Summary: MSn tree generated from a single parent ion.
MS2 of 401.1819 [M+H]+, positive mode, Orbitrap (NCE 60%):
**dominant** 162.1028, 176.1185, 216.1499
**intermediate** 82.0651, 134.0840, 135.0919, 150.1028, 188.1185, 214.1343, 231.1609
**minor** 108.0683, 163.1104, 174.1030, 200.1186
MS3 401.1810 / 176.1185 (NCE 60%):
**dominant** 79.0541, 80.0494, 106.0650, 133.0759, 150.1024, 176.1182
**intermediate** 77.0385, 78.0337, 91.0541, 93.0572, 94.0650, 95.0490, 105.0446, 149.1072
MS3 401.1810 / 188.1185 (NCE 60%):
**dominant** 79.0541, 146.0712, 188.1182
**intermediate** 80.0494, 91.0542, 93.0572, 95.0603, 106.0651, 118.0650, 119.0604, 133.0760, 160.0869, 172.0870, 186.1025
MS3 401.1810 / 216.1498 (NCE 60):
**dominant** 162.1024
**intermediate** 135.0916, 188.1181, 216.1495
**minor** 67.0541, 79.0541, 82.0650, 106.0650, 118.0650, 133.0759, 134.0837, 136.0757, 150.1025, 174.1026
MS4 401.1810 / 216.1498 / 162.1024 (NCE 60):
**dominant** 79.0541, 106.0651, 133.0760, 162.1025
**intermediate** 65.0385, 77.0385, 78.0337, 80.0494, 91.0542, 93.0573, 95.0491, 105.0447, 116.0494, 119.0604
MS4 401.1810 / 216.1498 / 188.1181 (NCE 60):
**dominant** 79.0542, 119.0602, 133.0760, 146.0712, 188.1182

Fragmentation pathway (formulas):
C21H26FN4OS+, minus C11H12FNOS gives C10H14N3+
C21H26FN4OS+, minus C10H12FNOS gives C11H14N3+
C21H26FN4OS+, minus C8H8FNOS gives C13H18N3+, minus C4H6 gives C9H12N3+
C21H26FN4OS+, minus C8H8FNOS gives C13H18N3+, minus C2H4 gives C11H14N3+
Chemical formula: C21H25FN4OS. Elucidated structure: c1(F)ccc(SCC(=O)NC2CCN(c3cc4c(nn3)CCCC4)CC2)cc1.
